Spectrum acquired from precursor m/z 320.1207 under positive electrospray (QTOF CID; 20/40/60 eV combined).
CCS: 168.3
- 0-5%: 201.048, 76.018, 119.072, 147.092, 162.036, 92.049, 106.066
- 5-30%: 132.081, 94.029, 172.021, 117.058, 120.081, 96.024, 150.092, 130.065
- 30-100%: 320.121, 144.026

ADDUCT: [M+H]+
FORMULA: C16H15F2N3O2
SMILES: O=C(c1ccc(OC(F)F)cn1)N1CCC(c2ccccn2)C1
